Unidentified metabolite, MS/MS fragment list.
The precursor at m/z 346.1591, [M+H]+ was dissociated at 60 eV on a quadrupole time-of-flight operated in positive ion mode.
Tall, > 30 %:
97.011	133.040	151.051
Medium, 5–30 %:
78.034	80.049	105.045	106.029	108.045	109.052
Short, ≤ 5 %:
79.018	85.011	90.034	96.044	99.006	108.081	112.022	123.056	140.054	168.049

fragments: 151.051 C7H7N2O2+, 133.040 C7H5N2O+, 108.045 C6H6NO+, 105.045 C6H5N2+, 97.011 C5H5S+
formula: C18H23N3O2S
rdbe: 9
smiles: s1cccc1CN(CC)C(=O)NCc1ccc(OCC2CC2)nc1
